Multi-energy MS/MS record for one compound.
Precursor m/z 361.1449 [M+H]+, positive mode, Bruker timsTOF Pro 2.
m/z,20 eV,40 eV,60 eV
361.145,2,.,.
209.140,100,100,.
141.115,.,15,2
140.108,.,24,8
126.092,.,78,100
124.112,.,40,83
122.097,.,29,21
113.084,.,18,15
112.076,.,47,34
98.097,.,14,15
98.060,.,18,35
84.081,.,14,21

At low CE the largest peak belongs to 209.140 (C10H17N4O+); by high CE, 126.092 (C7H12NO+) is largest.
{"formula": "C16H20N6O2S", "name": "1-{1-[3-(thiophen-2-yl)-1,2,4-oxadiazol-5-yl]ethyl}-3-[(1H-1,2,3-triazol-1-yl)methyl]piperidin-3-ol", "smiles": "c1(C(C)N2CCCC(O)(Cn3ccnn3)C2)nc(-c2cccs2)no1"}
